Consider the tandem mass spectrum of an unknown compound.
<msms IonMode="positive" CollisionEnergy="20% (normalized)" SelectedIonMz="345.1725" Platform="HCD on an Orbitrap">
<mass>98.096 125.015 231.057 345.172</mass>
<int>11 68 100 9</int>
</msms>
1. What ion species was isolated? [M+H]+
2. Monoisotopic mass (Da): 344.1655
3. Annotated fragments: 231.057 C14H12ClO+, 125.015 C7H6Cl+, 98.096 C6H12N+
4. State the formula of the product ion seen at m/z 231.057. C14H12ClO+
5. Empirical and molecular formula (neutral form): C20H25ClN2O
6. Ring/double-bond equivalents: 9
7. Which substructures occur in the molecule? secondary amine; benzene ring; piperidine; aryl chloride
8. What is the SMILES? Clc1ccccc1COc1ccc(CNCC2CCNCC2)cc1
